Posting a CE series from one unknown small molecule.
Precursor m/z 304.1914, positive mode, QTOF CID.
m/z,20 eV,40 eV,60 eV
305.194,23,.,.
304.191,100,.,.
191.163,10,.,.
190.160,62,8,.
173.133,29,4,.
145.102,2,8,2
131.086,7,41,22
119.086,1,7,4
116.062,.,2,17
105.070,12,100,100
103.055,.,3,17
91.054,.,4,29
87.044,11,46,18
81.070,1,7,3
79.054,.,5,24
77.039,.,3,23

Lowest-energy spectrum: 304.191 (C18H26NO3+) on top. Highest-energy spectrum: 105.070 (C8H9+) on top.
adduct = [M+H]+
fragments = 190.160 C13H20N+; 173.133 C13H17+; 131.086 C10H11+; 116.062 C9H8+; 105.070 C8H9+; 103.055 C8H7+; 91.054 C7H7+; 87.044 C4H7O2+
formula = C18H25NO3
smiles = c1ccc(C2CCCCCN2C(=O)C2COCCO2)cc1C
